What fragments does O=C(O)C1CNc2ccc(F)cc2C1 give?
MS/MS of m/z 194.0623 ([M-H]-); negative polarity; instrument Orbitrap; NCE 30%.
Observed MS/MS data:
{134.0410;999 148.0567;515 150.0723;335 194.0623;102}
